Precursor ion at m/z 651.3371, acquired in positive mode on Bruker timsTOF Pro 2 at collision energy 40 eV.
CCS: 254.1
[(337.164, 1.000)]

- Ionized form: [2M+Na]+
- What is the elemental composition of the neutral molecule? C17H22N4O2
- Parent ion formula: C34H44N8NaO4+
- Peak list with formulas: 337.164 C17H22N4NaO2+
